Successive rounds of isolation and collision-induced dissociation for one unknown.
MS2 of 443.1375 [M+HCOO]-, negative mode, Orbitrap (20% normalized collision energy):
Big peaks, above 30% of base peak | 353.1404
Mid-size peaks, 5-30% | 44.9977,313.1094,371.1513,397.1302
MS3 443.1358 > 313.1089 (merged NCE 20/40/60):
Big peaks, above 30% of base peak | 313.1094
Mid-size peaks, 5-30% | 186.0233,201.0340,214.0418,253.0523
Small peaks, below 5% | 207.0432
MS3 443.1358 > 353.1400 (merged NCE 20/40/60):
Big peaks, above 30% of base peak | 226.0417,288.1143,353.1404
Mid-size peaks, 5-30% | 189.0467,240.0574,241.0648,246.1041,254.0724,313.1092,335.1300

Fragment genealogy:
C21H20FN4O6- -(C2H2O4)-> C19H18FN4O2-
formula	C20H19FN4O4
smiles	N#Cc1c(N2CC3NCCOC3C2)c(F)cc2c(=O)c(C(=O)O)cn(C3CC3)c12
name	Finafloxacin
